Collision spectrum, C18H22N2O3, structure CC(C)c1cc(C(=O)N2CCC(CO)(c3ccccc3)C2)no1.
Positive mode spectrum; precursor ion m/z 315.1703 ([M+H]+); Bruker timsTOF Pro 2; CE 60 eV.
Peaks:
65.039/5|82.065/5|91.055/100|115.054/13|127.054/7|128.062/37|131.085/3|138.055/27|141.070/3|158.097/9
